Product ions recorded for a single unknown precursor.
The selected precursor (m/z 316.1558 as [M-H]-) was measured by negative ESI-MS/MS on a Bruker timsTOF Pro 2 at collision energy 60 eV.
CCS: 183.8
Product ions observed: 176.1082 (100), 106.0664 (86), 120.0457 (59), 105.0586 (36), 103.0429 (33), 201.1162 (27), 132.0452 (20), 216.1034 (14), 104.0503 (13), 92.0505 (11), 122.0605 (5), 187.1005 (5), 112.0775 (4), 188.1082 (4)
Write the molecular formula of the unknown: C18H23NO4. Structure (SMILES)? O=C(O)C1CCC(C(=O)Nc2cccc(COCC3CC3)c2)C1.
